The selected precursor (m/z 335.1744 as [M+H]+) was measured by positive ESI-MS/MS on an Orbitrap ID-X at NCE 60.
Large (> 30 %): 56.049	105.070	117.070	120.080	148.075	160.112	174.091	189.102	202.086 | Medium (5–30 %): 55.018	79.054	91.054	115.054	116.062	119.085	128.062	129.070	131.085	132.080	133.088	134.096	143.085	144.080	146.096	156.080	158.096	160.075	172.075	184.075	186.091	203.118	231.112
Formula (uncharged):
C21H22N2O2
Chemical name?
3-(3,4-dihydroisoquinolin-2(1H)-yl)-1-(3,4-dimethylphenyl)pyrrolidine-2,5-dione
Connectivity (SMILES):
c1c(N2C(=O)CC(N3CCc4ccccc4C3)C2=O)ccc(C)c1C
